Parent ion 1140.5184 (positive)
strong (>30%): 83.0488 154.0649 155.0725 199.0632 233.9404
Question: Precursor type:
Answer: [M+H]+
Question: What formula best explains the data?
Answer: C20H14I6N2O6
Question: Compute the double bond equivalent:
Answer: 12
Question: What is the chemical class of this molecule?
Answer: Benzoic acids and derivatives
Question: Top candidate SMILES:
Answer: O=C(CCCCC(=O)Nc1c(I)cc(I)c(C(=O)O)c1I)Nc1c(I)cc(I)c(C(=O)O)c1I
Question: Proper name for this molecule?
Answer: Iodipamide
Question: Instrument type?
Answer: Orbitrap ID-X
Question: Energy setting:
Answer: NCE 60%
